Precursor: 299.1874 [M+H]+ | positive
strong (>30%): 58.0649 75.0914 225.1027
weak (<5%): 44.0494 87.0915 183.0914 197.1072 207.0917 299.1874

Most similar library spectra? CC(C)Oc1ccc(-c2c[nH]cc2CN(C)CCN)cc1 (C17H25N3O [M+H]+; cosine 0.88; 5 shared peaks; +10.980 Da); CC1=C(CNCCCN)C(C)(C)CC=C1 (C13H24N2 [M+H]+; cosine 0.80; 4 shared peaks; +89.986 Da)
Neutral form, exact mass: 298.1794
Top-ranked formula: C17H22N4O
What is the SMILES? C=CC(=O)Nc1cccc(-c2c[nH]cc2CN(C)CCN)c1
Instrument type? Orbitrap ID-X
CE: NCE 20
